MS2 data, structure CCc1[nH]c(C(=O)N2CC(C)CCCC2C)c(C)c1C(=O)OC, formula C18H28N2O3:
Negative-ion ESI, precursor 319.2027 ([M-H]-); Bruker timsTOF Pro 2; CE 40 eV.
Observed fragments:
MZ: [319.2028, 289.1920, 287.1765, 259.1813, 166.0869, 165.0798, 151.0635, 136.0766, 134.0612, 106.0659]
rel: [100, 3, 4, 46, 16, 7, 10, 2, 3, 4]
ann: ["C18H27N2O3-", "C17H25N2O2-", "C17H23N2O2-", "C16H23N2O-", "C9H12NO2-", "C9H11NO2-", "C8H9NO2-", "C8H10NO-", "C8H8NO-", "C7H8N-"]
